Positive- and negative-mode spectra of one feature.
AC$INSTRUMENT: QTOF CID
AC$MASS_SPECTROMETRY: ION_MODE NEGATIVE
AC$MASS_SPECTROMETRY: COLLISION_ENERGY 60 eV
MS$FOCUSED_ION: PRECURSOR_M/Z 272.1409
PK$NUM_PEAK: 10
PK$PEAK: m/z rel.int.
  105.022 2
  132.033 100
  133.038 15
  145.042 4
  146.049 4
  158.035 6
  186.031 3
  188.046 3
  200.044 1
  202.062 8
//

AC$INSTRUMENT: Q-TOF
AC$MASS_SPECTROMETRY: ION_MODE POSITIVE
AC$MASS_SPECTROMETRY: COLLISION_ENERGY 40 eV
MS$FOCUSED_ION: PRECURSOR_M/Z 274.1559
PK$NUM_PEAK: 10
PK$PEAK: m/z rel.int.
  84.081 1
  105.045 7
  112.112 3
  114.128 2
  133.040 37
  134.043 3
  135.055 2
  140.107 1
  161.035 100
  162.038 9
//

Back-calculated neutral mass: 273.1482 from 272.1409 as [M-H]-, 273.1486 from 274.1559 as [M+H]+.
formula: C15H19N3O2
fragments: from the [M-H]- precursor, 202.062 C10H8N3O2-, 158.035 C8H4N3O-, 145.042 C8H5N2O-, 132.033 C7H4N2O-
smiles: O=C(c1ccc2[nH]c(=O)[nH]c2c1)N1CCCCCCC1
name: 5-(azocane-1-carbonyl)-2,3-dihydro-1H-1,3-benzodiazol-2-one
